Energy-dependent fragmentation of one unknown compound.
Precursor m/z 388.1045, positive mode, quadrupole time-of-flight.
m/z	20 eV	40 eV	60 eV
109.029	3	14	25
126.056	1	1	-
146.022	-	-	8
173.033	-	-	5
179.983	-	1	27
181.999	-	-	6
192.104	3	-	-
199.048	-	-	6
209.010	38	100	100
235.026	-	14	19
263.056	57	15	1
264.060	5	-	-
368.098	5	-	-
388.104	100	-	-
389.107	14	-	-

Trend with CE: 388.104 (C17H18ClF3N3O2+) dominant early, 209.010 (C7H5ClF3N2+) dominant late.
Adduct	[M+H]+
Fragments	263.056 C11H11ClF3N2+, 209.010 C7H5ClF3N2+, 179.983 C6H2ClF3N+, 109.029 C6H5O2+
Formula	C17H17ClF3N3O2
Smiles	Cc1ccc(C(=O)NC2CCN(c3ncc(C(F)(F)F)cc3Cl)CC2)o1
